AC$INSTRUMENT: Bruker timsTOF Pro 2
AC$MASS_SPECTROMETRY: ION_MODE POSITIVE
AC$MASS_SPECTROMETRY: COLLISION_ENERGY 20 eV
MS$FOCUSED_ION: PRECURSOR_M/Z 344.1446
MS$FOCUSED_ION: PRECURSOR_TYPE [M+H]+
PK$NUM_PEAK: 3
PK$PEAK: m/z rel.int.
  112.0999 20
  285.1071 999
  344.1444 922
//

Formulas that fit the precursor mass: C16H26NO3PS (+0.6 ppm), C12H23F2N3O4S (-1.2 ppm), C15H22FN3O3S (+2.1 ppm), C15H17N7O3 (-5.7 ppm); 60 CHNOPSFCl formulas within 10 ppm. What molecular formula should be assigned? C15H22FN3O3S. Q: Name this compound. 2-[4-(3-fluoro-5-methylbenzenesulfonyl)-1,4-diazepan-1-yl]-N-methylacetamide. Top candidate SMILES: CNC(=O)CN1CCCN(S(=O)(=O)c2cc(C)cc(F)c2)CC1.
